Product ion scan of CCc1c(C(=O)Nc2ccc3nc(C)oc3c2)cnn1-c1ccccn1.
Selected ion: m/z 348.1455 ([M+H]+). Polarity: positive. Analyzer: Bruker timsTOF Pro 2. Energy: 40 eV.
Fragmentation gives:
mz,intensity
78.034,6
131.063,5
133.076,6
145.076,14
147.056,3
155.061,8
157.066,3
172.087,18
173.071,4
174.103,10
175.051,3
200.082,100
